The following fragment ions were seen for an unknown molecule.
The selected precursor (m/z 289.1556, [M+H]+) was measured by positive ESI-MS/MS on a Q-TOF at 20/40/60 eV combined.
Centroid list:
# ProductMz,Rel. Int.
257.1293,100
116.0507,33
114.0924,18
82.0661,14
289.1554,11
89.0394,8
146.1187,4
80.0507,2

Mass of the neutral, [M+H]+ basis: 289.1556 - 1.0073 = 288.1483 Da
10 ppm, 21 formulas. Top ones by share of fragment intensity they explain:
C13H21FN2O4 -0.7 ppm, 77%
C9H20N8OS +0.9 ppm, 82%
C16H20N2O3 +3.2 ppm, 100%
C10H21N6O2P +6.8 ppm, 82%
C9H17FN8O2 +8.6 ppm, 82%
Assigned: C16H20N2O3; ppm error +3.2; rings + double bonds 8.
Key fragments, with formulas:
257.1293 C15H17N2O2+, loss of methanol (CH4O)
146.1187 C7H16NO2+, loss of C9H5NO
116.0507 C8H6N+, loss of C8H15NO3
114.0924 C6H12NO+, loss of C10H9NO2
89.0394 C7H5+, loss of C9H16N2O3
82.0661 C5H8N+, loss of C11H13NO3
Explained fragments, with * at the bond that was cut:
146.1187 *N1CC(OC)CC1COC
116.0507 *Cc1ccc(C#N)cc1
89.0394 *Cc1ccc(*)cc1
All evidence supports C16H20N2O3 with the connectivity COCC1CC(OC)CN1C(=O)Cc1ccc(C#N)cc1.
